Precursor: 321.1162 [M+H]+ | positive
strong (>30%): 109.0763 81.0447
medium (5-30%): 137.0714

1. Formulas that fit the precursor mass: C15H14F2N4O2 (+1.4 ppm), C14H19ClF2N2O2 (-4.3 ppm), C9H16F4N4O4 (-5.8 ppm), C12H18F2N4O2S (-9.2 ppm); 63 CHNOPSFCl formulas within 10 ppm
2. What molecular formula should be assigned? C15H14F2N4O2
3. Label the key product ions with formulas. 137.0714 C7H9N2O+; 109.0763 C6H9N2+; 81.0447 C4H5N2+
4. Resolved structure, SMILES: CCn1ccc(CC(=O)N2CC(=O)Nc3cc(F)c(F)cc32)n1
5. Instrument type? Bruker timsTOF Pro 2
6. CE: 40 eV
7. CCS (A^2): 174.5
